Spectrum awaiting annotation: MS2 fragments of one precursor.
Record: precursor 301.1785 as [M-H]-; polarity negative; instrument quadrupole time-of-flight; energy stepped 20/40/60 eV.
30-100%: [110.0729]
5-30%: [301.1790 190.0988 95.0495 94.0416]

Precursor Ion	C15H21N6O-
Fragments	190.0988 C10H12N3O-; 110.0729 C5H8N3-; 94.0416 C4H4N3-
Formula	C15H22N6O
Smiles	CC(C)c1nncn1CCNC(=O)c1[nH]nc2c1CCCC2
